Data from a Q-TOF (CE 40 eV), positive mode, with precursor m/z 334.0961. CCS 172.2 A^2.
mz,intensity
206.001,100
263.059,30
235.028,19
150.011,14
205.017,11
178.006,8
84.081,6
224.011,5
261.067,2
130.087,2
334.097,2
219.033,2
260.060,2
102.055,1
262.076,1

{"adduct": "[M+H]+", "neutral_mass": "333.0880", "precursor_ion": "C16H17ClN3O3+", "fragments": "263.059 C13H12ClN2O2+, 235.028 C11H8ClN2O2+, 206.001 C10H5ClNO2+, 205.017 C10H6ClN2O+, 150.011 C8H5ClN+", "formula": "C16H16ClN3O3", "rdbe": "10", "groups": "amide; lactam; benzene ring; aryl chloride", "smiles": "CC1C(=O)NCCCN1C(=O)c1coc(-c2ccccc2Cl)n1"}
